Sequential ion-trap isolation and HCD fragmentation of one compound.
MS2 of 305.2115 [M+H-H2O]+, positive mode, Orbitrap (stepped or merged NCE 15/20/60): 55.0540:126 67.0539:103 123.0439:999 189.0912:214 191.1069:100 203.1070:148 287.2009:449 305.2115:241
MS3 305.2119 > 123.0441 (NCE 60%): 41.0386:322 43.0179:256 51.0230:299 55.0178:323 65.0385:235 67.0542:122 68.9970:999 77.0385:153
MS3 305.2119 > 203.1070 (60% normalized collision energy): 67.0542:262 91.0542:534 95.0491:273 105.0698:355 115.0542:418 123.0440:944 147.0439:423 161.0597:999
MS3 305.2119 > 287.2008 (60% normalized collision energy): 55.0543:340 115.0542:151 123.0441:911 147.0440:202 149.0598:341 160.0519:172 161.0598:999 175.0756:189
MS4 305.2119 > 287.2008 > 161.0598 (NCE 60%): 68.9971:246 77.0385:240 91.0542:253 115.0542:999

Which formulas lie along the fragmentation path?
C19H29O3+ -(C12H22O)-> C7H7O2+
C19H29O3+ -(C6H14O)-> C13H15O2+
C19H29O3+ -(H2O)-> C19H27O2+ -(C9H18)-> C10H9O2+
Question: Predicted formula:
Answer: C19H30O4
Question: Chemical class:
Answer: Fatty Acyls / Fatty alcohols
Question: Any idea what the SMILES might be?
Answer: CC(O)CCCCCCCCCC(=O)Cc1cc(O)cc(O)c1
Question: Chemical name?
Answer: 1-(3,5-dihydroxyphenyl)-12-hydroxytridecan-2-one
